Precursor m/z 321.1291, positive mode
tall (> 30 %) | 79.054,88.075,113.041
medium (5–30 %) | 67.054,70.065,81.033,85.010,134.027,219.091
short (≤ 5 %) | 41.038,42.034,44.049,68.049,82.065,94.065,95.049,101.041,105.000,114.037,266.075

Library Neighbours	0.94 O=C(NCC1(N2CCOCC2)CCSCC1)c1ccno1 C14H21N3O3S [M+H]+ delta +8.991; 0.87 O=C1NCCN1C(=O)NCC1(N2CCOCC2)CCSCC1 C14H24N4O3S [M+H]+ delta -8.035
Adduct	[M+H]+
Neutral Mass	320.1228
Candidate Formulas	C13H19ClF2N4O (+0.9 ppm), C14H25O4PS (+2.2 ppm), C10H20ClF3N4O2 (-2.7 ppm), C13H24N2O3S2 (-3.2 ppm); 26 CHNOPSFCl formulas within 5 ppm
Formula	C13H24N2O3S2
Fragments	219.091 C9H17NO3S+, 113.041 C6H9S+, 88.075 C4H10NO+, 85.010 C4H5S+, 70.065 C4H8N+
Smiles	O=S(=O)(NCC1(N2CCOCC2)CCSCC1)C1CC1
Instrument	Orbitrap ID-X
Collision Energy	NCE 60
